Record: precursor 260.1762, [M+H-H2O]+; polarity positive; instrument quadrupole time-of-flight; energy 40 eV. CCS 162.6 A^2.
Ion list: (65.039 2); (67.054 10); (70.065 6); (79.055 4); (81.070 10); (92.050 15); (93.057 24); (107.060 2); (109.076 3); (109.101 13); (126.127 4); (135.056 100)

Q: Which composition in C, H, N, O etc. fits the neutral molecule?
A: C15H23N3O2
Q: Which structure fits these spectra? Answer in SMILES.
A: CC(C)C(O)C1(CNC(=O)NCc2cccnc2)CC1
Q: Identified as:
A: 3-{[1-(1-hydroxy-2-methylpropyl)cyclopropyl]methyl}-1-[(pyridin-3-yl)methyl]urea
